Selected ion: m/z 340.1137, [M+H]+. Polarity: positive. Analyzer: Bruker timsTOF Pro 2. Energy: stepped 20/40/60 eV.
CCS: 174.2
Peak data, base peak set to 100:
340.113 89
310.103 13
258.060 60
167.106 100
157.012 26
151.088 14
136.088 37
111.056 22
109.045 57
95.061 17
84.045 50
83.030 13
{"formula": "C15H18FN3O3S", "groups": "sulfonamide; benzene ring; pyrazole; aryl fluoride", "smiles": "C1(c2cnn(C)c2)OCCC1NS(=O)(=O)c1cccc(C)c1F", "name": "2-fluoro-3-methyl-N-[(2R,3S)-2-(1-methyl-1H-pyrazol-4-yl)oxolan-3-yl]benzene-1-sulfonamide"}
